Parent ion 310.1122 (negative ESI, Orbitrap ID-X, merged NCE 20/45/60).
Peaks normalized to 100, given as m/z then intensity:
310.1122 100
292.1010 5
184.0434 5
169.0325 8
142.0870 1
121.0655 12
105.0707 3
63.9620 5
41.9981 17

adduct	[M-H]-
candidate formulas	C8H21N7O2S2 (-1.1 ppm), C15H21NO4S (+1.1 ppm), C14H19FN3O2P (-1.3 ppm), C10H19ClF5N3 (+2.3 ppm), C10H22ClN5O2S (+3.9 ppm); 18 CHNOPSFCl formulas within 5 ppm
formula	C15H21NO4S
diagnostic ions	41.9981 = cyanate
groups	amide; sulfonamide; benzene ring
smiles	Cc1ccc(S(=O)(=O)NC(=O)C2CCOC(C)C2)c(C)c1
